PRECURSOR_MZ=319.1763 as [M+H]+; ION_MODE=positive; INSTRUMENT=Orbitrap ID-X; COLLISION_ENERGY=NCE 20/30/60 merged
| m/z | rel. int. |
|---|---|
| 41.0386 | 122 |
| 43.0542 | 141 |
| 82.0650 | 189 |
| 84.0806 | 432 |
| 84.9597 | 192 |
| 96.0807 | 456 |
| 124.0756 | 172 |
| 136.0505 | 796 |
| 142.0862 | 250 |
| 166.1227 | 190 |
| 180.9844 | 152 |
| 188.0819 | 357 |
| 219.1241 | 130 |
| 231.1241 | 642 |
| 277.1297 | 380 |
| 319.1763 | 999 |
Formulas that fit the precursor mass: C16H22N4O3 (-0.5 ppm), C12H26F3N2O2P (+2.0 ppm), C13H23FN4O4 (-4.1 ppm), C9H19FN10O2 (+4.3 ppm); 15 CHNOPSFCl formulas within 5 ppm
Write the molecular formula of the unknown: C16H22N4O3
Major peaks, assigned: 277.1297 C13H17N4O3+; 231.1241 C12H15N4O+; 136.0505 C6H6N3O+; 96.0807 C6H10N+; 84.0806 C5H10N+
What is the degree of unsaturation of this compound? 8
Which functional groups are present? amide, pyridine, piperidine, imidazole
Proposed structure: CCCOCC(=O)N1CCC(n2c(=O)[nH]c3cccnc32)CC1
